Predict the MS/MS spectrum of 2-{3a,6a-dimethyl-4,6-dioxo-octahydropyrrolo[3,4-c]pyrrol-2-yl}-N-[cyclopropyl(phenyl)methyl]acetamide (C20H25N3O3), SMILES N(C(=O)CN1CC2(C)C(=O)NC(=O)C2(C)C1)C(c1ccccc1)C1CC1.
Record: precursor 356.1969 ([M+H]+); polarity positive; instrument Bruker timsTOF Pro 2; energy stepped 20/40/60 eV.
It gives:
91.054   0.46 <C7H7+>;
103.054   0.02 <C8H7+>;
115.054   0.05 <C9H7+>;
116.062   0.09 <C9H8+>;
129.070   0.08 <C10H9+>;
131.086   1.00 <C10H11+>;
181.098   0.09 <C9H13N2O2+>
Collision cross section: 192.1
